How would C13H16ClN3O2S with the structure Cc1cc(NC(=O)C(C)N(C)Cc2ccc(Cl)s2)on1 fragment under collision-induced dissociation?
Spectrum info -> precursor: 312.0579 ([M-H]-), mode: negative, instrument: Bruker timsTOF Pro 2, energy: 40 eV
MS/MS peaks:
strong (>30%): 80.980 [C4HS-] 96.005 [C5H4S-] 97.041 [C4H5N2O-] 124.023 [C6H6NS-] 137.030 [C7H7NS-] 152.053 [C8H10NS-]
medium (5-30%): 91.019 96.002 110.008 [C5H4NS-] 112.022 [C5H6NS-] 116.956 [C4H2ClS-] 118.032 135.019 [C6H3N2O2-] 137.072 [C7H9N2O-] 150.039 [C8H8NS-] 151.051 [C7H7N2O2-] 151.053 152.057
Collision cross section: 176.1
